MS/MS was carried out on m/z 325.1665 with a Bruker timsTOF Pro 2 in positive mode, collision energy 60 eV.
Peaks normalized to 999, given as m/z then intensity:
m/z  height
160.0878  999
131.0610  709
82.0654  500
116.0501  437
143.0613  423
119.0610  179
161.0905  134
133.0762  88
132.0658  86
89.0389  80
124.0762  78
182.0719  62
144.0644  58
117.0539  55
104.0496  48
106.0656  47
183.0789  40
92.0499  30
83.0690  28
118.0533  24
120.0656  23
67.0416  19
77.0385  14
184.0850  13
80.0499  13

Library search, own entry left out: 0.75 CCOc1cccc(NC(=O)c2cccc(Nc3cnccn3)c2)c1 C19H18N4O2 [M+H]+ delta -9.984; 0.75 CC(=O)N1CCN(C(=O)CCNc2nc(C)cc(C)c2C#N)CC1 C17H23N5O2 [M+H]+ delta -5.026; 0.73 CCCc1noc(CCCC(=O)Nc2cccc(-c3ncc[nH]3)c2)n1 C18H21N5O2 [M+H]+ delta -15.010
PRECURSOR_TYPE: [M+H]+
Neutral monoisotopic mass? 324.1586
Which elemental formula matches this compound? C18H20N4O2
Which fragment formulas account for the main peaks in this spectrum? 160.0878 C9H10N3+, 143.0613 C9H7N2+, 119.0610 C7H7N2+, 116.0501 C8H6N+, 82.0654 C5H8N+
Tentative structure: C(=O)(CC(C)c1c(C)noc1C)Nc1ccccc1-c1ncc[nH]1
Common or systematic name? 3-(3,5-dimethyl-1,2-oxazol-4-yl)-N-[2-(1H-imidazol-2-yl)phenyl]butanamide
